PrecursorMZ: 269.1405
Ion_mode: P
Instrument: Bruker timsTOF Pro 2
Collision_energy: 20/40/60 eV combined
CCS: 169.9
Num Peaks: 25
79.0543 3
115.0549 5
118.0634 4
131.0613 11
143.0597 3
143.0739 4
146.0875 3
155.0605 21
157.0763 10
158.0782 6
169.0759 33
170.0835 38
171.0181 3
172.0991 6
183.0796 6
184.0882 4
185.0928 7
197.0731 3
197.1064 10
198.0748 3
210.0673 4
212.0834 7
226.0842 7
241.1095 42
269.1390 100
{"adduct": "[M+H-H2O]+", "formula": "C15H18N4O2", "fragments": "241.1095 C13H13N4O+, 226.0842 C12H10N4O+, 212.0834 C12H10N3O+, 157.0763 C10H9N2+, 131.0613 C8H7N2+", "smiles": "CCNc1cc(C)ccc1NC(=O)c1ccc(OC)nn1"}
